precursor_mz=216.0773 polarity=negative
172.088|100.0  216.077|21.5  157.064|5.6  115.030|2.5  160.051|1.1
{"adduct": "[M-H]-", "candidate_formulas": "C6H12ClN7 (+1.4 ppm), C11H11N3O2 (-2.5 ppm), C6H11F4N3O (+3.5 ppm); 4 CHNOPSFCl formulas within 5 ppm", "formula": "C11H11N3O2", "smiles": "Cc1nnc(-c2ccc(C(=O)O)cc2)n1C", "instrument": "Orbitrap ID-X", "collision_energy": "merged NCE 20/30/60"}
